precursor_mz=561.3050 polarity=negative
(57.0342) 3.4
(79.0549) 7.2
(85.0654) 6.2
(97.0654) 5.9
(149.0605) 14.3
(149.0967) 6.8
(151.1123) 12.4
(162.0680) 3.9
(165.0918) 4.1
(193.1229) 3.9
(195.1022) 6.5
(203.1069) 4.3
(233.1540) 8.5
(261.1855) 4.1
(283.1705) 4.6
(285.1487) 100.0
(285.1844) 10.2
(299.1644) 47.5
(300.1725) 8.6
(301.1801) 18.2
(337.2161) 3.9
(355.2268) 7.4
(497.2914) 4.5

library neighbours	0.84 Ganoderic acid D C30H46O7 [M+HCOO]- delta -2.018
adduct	[M+HCOO]-
neutral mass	516.3087
formula	C30H44O7
precursor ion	C31H45O9-
class	Lipids and lipid-like molecules > Prenol lipids > Triterpenoids
np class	Terpenoids; Triterpenoids; Lanostane, Tirucallane and Euphane triterpenoids
smiles	CC(CC(=O)CC(C)C1CC(O)C2(C)C3=C(C(=O)CC12C)C1(C)CCC(=O)C(C)(C)C1CC3O)C(=O)O
name	Ganoderic acid A
main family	Ganodermataceae
instrument	Orbitrap ID-X
collision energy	NCE 60%
